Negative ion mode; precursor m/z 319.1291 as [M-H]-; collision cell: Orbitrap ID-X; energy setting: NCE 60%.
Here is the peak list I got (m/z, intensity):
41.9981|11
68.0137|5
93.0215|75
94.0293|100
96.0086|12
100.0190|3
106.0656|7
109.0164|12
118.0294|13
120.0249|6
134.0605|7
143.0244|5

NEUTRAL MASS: 320.1372
PRECURSOR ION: C16H19N2O5-
DIAGNOSTIC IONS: 41.9981 = cyanate
FORMULA: C16H20N2O5
RDBE: 8
SMILES: O=C(O)C1CCCN(C(=O)c2ccnc(OC3CCOC3)c2)C1
